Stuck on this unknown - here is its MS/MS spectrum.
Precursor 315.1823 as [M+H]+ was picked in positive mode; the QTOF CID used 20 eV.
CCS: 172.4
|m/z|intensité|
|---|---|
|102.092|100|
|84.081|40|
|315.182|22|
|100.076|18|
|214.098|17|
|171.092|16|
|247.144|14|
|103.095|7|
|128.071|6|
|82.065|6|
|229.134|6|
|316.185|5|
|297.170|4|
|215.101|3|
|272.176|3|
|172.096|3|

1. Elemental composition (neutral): C17H22N4O2
2. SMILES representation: CC1(O)CCN(C(=O)NCc2cccc(Cn3cccn3)c2)C1
3. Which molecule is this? 3-hydroxy-3-methyl-N-({3-[(1H-pyrazol-1-yl)methyl]phenyl}methyl)pyrrolidine-1-carboxamide
